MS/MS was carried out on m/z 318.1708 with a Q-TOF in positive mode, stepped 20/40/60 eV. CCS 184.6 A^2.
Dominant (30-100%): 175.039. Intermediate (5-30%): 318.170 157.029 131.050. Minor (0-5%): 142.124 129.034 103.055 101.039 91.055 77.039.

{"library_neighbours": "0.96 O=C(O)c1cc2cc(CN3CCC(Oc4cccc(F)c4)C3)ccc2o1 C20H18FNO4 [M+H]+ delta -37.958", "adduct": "[M+H]+", "candidate_formulas": "C18H23NO4 (+2.6 ppm), C8H21F2N7O4 (+3.8 ppm), C12H25F2NO6 (-4.6 ppm); 25 CHNOPSFCl formulas within 10 ppm", "formula": "C18H23NO4", "fragments": "175.039 C10H7O3+; 157.029 C10H5O2+; 131.050 C9H7O+", "smiles": "CC(C)COC1CCN(Cc2ccc3oc(C(=O)O)cc3c2)C1"}
